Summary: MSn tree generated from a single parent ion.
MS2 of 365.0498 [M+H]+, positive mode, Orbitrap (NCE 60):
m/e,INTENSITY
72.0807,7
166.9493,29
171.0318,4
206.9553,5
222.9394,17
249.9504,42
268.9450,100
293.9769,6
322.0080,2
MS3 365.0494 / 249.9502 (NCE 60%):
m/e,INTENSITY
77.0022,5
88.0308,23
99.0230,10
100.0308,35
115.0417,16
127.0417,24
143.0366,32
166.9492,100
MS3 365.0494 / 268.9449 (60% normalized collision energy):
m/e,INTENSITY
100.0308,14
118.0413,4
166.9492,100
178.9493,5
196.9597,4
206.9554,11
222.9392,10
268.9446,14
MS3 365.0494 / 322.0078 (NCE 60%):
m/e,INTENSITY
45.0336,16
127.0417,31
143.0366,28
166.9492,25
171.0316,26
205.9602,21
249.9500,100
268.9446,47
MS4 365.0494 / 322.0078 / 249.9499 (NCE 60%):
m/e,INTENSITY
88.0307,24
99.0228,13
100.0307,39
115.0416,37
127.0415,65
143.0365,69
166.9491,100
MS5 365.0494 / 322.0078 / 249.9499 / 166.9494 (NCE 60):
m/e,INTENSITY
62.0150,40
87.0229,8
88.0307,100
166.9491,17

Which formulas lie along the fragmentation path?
C16H18BrN2O3+, minus C6H13NO gives C10H5BrNO2+
C16H18BrN2O3+, minus C2H5N gives C14H13BrNO3+, minus C4H8O gives C10H5BrNO2+
Formula	C16H17BrN2O3
Smiles	c1cc(Br)cc2cc(C(=O)N3CCN(CC)CC3)c(=O)oc12
